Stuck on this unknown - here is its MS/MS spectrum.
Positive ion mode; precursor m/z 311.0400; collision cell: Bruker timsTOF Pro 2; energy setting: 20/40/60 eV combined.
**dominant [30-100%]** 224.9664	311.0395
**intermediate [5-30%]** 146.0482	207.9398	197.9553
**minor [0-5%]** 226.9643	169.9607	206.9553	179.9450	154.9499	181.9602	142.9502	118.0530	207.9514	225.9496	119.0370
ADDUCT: [M+H]+
FORMULA: C13H15BrN2O2
GROUPS: alcohol; benzene ring; pyrimidine; aryl bromide
SMILES: CCC(C)(O)Cn1cnc2cc(Br)ccc2c1=O
